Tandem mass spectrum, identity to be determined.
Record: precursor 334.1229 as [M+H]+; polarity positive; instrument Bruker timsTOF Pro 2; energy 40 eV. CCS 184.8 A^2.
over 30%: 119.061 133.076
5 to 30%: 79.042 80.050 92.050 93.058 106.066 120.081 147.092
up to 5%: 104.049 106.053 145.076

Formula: C16H19N3O3S
Smiles: CCOc1ccc(S(=O)(=O)N(Cc2ccncc2)C2CC2)cn1
